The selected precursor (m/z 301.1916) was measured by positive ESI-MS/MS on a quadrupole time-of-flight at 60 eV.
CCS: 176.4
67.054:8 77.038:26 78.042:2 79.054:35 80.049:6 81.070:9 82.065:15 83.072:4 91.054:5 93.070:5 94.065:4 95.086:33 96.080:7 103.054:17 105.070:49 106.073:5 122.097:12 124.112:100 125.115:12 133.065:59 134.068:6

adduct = [M+H]+
neutral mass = 300.1838
candidate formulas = C11H24N8S (-0.5 ppm), C18H24N2O2 (+1.8 ppm), C8H25FN8OS (-4.3 ppm), C16H23F3N2 (+10.0 ppm); 17 CHNOPSFCl formulas within 10 ppm
formula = C18H24N2O2
precursor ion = C18H25N2O2+
fragments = 133.065 C9H9O+; 124.112 C8H14N+; 105.070 C8H9+; 103.054 C8H7+; 95.086 C7H11+; 82.065 C5H8N+; 79.054 C6H7+; 77.038 C6H5+
groups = amide; secondary amine; benzene ring; pyrrolidine
smiles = O=C(NCc1cccc2c1OCC2)C12CCCCC1NCC2
